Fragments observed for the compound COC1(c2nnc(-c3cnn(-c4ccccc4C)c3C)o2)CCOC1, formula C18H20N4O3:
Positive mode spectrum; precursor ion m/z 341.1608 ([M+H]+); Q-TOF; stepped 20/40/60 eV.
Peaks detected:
<pre>
101.060/0.16 (C5H9O2+)
155.061/0.04 (C10H7N2+)
169.077/0.04 (C11H9N2+)
182.072/0.32
196.088/0.06
197.095/0.11
198.102/0.06
199.088/0.16
239.093/0.33 (C13H11N4O+)
241.109/0.14 (C13H13N4O+)
309.135/0.07 (C17H17N4O2+)
341.161/1.00 (C18H21N4O3+)
</pre>
Ion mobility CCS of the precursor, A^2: 185.2
